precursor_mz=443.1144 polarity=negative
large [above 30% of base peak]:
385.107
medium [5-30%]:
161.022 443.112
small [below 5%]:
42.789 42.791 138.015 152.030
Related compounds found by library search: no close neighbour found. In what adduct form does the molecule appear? [M-H]-. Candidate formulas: C18H28Cl2F2N2O2S (0.0 ppm), C21H23F3O5S (-0.3 ppm), C13H22F2N6O7S (-4.9 ppm); 149 CHNOPSFCl formulas within 5 ppm. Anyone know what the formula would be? C21H23F3O5S. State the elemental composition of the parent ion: C21H22F3O5S-. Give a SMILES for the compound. CCOC(COc1ccc(C(F)(F)F)cc1)CSc1ccc(OCC(=O)O)c(C)c1. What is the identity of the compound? Seladelpar. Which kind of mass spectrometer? Orbitrap ID-X. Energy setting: 20% (normalized).
